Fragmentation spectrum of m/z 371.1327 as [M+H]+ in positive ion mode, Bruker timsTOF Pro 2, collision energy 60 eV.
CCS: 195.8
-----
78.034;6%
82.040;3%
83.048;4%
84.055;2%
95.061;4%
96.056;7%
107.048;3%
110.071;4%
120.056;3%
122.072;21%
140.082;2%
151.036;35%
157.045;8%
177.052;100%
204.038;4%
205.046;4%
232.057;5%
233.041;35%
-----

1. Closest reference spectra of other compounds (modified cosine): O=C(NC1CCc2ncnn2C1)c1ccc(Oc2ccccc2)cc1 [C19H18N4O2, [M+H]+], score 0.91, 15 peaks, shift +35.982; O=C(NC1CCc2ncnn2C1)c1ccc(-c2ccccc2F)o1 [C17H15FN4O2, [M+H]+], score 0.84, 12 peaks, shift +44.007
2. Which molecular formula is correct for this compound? C19H16F2N4O2
3. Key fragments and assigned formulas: 233.041 C13H7F2O2+; 177.052 C11H7F2+; 122.072 C6H8N3+
4. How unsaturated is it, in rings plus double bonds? 13
5. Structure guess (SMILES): O=C(NC1CCc2ncnn2C1)c1ccc(Oc2ccc(F)c(F)c2)cc1
6. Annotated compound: 4-(3,4-difluorophenoxy)-N-{5H,6H,7H,8H-[1,2,4]triazolo[1,5-a]pyridin-6-yl}benzamide
